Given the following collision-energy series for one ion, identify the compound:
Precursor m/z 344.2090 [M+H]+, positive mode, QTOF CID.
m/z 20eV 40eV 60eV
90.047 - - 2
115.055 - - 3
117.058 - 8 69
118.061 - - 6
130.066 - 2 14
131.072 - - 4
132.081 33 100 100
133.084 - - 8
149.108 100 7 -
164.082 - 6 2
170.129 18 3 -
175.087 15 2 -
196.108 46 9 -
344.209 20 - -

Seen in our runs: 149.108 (C9H13N2+) tops the low-energy scan, 132.081 (C9H10N+) tops the high-energy scan.
Fragmentation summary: 196.108 C9H14N3O2+, 175.087 C10H11N2O+, 170.129 C8H16N3O+, 149.108 C9H13N2+, 132.081 C9H10N+, 130.066 C9H8N+, 117.058 C8H7N+. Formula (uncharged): C18H25N5O2. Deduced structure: COCCn1nc(C)c(NC(=O)NC2CCCc3cccnc32)c1C. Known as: 3-[1-(2-methoxyethyl)-3,5-dimethyl-1H-pyrazol-4-yl]-1-[(8S)-5,6,7,8-tetrahydroquinolin-8-yl]urea.
